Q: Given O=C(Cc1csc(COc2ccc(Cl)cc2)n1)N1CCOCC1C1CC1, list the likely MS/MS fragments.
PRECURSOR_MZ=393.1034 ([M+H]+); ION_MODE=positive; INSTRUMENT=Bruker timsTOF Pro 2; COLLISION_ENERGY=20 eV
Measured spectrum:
128.108=2 "C7H14NO+"
181.044=7
182.052=16 "C8H10N2OS+"
266.109=13 "C13H18N2O2S+"
309.047=100 "C14H14ClN2O2S+"
393.105=51 "C19H22ClN2O3S+"
Ion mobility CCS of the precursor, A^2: 195.2
